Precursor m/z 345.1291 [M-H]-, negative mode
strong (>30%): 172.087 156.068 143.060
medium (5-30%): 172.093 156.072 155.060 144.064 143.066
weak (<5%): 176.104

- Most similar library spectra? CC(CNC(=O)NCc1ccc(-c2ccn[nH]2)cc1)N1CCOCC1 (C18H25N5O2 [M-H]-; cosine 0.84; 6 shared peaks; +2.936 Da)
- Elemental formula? C16H16F2N6O
- SMILES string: c1cn(CC(F)F)nc1NC(=O)NCc1ncc(-c2ccccc2)[nH]1
- MS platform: Bruker timsTOF Pro 2
- Which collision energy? 60 eV
- Collision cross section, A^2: 199.6
